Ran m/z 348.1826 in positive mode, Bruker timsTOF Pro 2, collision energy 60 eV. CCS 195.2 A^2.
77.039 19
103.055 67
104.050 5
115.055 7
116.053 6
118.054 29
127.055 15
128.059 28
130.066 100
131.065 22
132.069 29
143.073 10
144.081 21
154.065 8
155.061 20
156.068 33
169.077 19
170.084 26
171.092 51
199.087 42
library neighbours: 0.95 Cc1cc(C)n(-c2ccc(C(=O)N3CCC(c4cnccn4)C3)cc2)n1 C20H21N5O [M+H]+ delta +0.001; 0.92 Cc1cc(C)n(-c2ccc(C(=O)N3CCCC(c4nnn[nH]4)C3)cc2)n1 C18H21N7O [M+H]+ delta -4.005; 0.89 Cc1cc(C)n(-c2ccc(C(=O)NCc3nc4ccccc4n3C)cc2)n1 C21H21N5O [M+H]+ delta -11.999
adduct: [M+H]+
formula: C20H21N5O
precursor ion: C20H22N5O+
fragments: 199.087 C12H11N2O+, 171.092 C11H11N2+, 170.084 C11H10N2+, 156.068 C10H8N2+, 144.081 C10H10N+, 132.069 C8H8N2+, 130.066 C9H8N+, 118.054 C7H6N2+
rdbe: 13
smiles: C1CN(C(=O)c2ccc(-n3nc(C)cc3C)cc2)CC1c1ncccn1
name: 2-{1-[4-(3,5-dimethyl-1H-pyrazol-1-yl)benzoyl]pyrrolidin-3-yl}pyrimidine
